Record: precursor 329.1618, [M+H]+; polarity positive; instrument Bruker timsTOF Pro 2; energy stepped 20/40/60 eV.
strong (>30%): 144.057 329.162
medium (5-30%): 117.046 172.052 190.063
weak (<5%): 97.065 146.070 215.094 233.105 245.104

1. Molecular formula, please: C17H20N4O3
2. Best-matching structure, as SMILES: O=C(c1ccnc(-c2ncc[nH]2)c1)N1CCOC(C2CCCO2)C1
